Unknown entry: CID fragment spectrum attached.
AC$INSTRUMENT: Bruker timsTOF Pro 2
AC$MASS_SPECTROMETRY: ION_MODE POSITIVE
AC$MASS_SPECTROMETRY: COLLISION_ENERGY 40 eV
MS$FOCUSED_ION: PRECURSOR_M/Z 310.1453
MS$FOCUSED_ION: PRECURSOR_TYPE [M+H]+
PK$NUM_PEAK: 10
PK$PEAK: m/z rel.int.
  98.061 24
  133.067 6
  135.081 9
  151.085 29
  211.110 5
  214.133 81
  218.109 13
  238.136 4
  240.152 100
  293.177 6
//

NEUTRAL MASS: 309.1376
PRECURSOR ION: C16H21FNO4+
FRAGMENTS: 98.061 C5H8NO+
FORMULA: C16H20FNO4
RDBE: 7
GROUPS: ester, amide, benzene ring, aryl fluoride
SMILES: CCOC(=O)c1ccc(F)c(C)c1NC(=O)C1CCCCO1
NAME: ethyl 4-fluoro-3-methyl-2-(oxane-2-amido)benzoate
